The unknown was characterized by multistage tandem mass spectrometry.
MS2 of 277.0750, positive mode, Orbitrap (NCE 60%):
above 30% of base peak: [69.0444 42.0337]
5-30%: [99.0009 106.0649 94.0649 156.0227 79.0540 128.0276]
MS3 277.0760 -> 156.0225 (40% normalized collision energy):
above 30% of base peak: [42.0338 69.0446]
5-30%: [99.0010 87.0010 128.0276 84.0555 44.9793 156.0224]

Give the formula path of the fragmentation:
C12H13N4O2S+ -(C7H7NO)-> C5H6N3OS+
How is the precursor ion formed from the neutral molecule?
[M+H]+
Formula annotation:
C12H12N4O2S
SMILES:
Cc1n[nH]c(SCC(=O)Nc2ccccc2)nc1=O
